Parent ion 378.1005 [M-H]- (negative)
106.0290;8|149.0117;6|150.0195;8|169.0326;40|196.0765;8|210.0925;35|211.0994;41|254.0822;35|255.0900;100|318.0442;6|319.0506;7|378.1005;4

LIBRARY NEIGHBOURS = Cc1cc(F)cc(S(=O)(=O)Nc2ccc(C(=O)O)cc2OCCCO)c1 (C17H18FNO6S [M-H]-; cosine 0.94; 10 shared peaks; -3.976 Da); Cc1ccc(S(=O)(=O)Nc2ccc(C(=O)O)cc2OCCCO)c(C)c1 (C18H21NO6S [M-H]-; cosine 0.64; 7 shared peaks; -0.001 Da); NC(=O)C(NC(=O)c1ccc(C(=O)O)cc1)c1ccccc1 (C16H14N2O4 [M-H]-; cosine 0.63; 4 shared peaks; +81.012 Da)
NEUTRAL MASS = 379.1090
CANDIDATE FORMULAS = C18H21NO6S (-3.1 ppm), C19H17N5O2S (-6.6 ppm), C16H18FN5O3S (-9.7 ppm); 127 CHNOPSFCl formulas within 10 ppm
FORMULA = C18H21NO6S
SMILES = CCc1ccc(S(=O)(=O)Nc2ccc(C(=O)O)cc2OCCCO)cc1
INSTRUMENT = Bruker timsTOF Pro 2
COLLISION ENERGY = 40 eV
CCS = 200.0
